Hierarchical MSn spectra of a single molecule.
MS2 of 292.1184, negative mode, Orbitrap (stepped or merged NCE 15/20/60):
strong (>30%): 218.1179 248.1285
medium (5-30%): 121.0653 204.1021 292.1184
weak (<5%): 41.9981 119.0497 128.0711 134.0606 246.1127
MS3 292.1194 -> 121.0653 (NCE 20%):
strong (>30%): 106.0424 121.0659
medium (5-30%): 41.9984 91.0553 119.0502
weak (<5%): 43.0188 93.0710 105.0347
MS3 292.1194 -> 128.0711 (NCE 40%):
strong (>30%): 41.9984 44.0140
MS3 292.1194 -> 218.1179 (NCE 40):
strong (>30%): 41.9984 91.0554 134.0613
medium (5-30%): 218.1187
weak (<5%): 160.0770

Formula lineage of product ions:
C15H18NO5- -(C7H9NO4)-> C8H9O-
C15H18NO5- -(C9H8O3)-> C6H10NO2-
C15H18NO5- -(C2H2O3)-> C13H16NO2-
1. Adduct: [M-H]-
2. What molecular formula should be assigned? C15H19NO5
3. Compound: 2-methoxy-4-methyl-5-{[(oxolan-2-yl)methyl]carbamoyl}benzoic acid
4. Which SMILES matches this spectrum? COc1cc(C)c(C(=O)NCC2CCCO2)cc1C(=O)O
